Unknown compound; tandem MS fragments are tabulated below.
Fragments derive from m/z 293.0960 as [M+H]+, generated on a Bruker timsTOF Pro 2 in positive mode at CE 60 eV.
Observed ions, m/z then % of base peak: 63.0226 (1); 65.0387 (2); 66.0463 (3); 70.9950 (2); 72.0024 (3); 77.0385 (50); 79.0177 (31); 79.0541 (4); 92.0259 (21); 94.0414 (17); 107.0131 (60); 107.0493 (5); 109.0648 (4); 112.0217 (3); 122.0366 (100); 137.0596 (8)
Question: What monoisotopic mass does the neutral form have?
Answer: 292.0882
Question: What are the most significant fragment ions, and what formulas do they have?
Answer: 137.0596 C8H9O2+; 122.0366 C7H6O2+; 109.0648 C7H9O+; 107.0493 C7H7O+; 94.0414 C6H6O+; 92.0259 C6H4O+; 79.0541 C6H7+; 77.0385 C6H5+
Question: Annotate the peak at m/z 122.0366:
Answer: C7H6O2+
Question: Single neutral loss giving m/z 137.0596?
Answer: C6H8N2OS
Question: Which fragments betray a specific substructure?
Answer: 77.0385 = phenyl
Question: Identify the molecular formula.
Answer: C14H16N2O3S
Question: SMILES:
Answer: N(Cc1nc(C)cs1)C(=O)c1cc(OC)cc(OC)c1
